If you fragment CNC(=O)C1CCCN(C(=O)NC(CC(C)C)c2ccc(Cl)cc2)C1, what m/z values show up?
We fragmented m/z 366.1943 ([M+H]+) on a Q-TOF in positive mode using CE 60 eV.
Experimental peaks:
84.0811 44 | 89.0390 8 | 103.0551 5 | 112.0764 12 | 125.0160 100 | 139.0318 3 | 141.1028 5
CCS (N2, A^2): 190.2
